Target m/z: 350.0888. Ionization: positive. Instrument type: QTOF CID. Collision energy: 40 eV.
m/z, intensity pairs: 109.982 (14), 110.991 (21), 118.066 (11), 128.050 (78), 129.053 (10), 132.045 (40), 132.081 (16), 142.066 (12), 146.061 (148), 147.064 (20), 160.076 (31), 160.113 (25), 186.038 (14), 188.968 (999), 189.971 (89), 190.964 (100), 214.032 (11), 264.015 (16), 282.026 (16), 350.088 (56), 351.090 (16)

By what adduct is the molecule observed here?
[M+H]+
So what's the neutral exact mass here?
349.0806
Deduce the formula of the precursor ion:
C17H20NO3S2+
Fragment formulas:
188.968 C6H5O3S2+; 160.076 C10H10NO+; 146.061 C9H8NO+; 132.045 C8H6NO+; 128.050 C9H6N+
Which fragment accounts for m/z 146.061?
C9H8NO+
What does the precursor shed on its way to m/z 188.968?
C11H15N
Proposed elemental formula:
C17H19NO3S2
Total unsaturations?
9
Contained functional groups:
amide, benzene ring, thiophene
Structure, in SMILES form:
CC1CCCN(C(=O)c2csc(S(C)(=O)=O)c2)c2ccccc21
